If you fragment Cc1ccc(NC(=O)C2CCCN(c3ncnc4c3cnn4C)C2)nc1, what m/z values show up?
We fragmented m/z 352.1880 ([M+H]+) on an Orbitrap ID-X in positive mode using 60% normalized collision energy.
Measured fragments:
42.034	188
53.039	211
65.039	85
67.054	815
94.065	412
109.076	362
110.060	229
121.076	123
133.051	94
151.062	999
162.078	102
175.087	260
188.093	143
216.125	126
226.109	175
244.120	100
